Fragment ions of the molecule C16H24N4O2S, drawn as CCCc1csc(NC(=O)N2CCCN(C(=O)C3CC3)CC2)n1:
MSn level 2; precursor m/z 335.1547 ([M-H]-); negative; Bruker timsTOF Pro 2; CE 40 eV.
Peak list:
strong (>30%): 84.046 70.067
medium (5-30%): 167.120 141.049
weak (<5%): 110.061 335.151 235.120 235.117
CCS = 185.9
